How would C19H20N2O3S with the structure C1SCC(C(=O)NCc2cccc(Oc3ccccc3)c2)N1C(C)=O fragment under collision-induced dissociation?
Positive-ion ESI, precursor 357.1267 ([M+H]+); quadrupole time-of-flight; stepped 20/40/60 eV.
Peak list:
mass_to_charge = 88.0221, h = 100, ion = C3H6NS+ / mass_to_charge = 130.0324, h = 47, ion = C5H8NOS+ / mass_to_charge = 153.0702, h = 6, ion = C12H9+ / mass_to_charge = 154.0775, h = 3, ion = C12H10+ / mass_to_charge = 155.0857, h = 6, ion = C12H11+ / mass_to_charge = 158.0272, h = 38, ion = C6H8NO2S+ / mass_to_charge = 165.0699, h = 5, ion = C13H9+ / mass_to_charge = 168.0574, h = 6, ion = C12H8O+ / mass_to_charge = 183.0807, h = 49, ion = C13H11O+ / mass_to_charge = 315.1167, h = 12, ion = C17H19N2O2S+
